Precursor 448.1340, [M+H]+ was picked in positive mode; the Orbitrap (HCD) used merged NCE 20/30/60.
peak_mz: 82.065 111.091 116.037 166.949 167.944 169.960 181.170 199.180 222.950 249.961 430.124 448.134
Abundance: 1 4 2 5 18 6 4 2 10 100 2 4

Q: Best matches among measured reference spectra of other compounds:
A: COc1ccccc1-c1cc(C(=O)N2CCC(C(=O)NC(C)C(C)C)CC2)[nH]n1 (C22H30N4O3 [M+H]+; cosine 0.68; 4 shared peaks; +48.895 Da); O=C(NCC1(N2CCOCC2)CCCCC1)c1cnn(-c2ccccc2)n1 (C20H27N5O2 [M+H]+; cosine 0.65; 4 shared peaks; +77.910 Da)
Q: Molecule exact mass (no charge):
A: 447.1270
Q: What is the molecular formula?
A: C20H26BrN5O2
Q: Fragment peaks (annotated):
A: 249.961 C9H5BrN3O+; 181.170 C11H21N2+; 169.960 C6H5BrN+; 167.944 C6H3BrN+; 166.949 C7H4Br+; 111.091 C6H11N2+
Q: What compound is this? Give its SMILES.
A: c1(C(=O)N2CCCC(C(=O)NC(C)CCC)C2)ccc(Br)cc1-n1cncn1
